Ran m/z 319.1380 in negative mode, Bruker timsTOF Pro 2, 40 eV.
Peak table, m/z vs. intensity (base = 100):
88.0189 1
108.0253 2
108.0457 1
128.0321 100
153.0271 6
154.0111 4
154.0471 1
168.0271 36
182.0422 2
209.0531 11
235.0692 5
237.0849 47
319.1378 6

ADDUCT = [M-H]-
NEUTRAL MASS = 320.1449
FORMULA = C16H18F2N4O
FRAGMENTS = 237.0849 C12H11F2N2O-; 209.0531 C10H7F2N2O-; 168.0271 C8H4F2NO-; 153.0271 C7H3F2N2-; 128.0321 C6H4F2N-
GROUPS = amide, tertiary amine, benzene ring, pyrrolidine, pyrazole, aryl fluoride
SMILES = Cn1nccc1C1CCCN1CC(=O)Nc1ccc(F)c(F)c1
